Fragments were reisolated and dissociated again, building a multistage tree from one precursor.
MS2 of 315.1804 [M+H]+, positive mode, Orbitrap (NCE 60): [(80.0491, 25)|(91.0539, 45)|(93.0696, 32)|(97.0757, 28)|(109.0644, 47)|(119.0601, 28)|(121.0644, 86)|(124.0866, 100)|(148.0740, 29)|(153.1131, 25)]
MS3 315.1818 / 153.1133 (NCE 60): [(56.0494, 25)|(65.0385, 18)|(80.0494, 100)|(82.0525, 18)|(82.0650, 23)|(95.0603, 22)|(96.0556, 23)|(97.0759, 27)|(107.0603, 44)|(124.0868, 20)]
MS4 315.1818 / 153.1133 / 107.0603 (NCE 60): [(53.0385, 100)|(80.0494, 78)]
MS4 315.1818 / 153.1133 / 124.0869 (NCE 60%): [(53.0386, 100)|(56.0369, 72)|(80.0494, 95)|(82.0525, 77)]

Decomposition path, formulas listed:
C17H23N4O2+, minus C10H10O2 gives C7H13N4+, minus CH6N2 gives C6H7N2+
C17H23N4O2+, minus C10H10O2 gives C7H13N4+, minus CH3N gives C6H10N3+
{"formula": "C17H22N4O2", "smiles": "C1CNCC1c1[nH]ncc1NC(=O)CCOc1cccc(C)c1"}
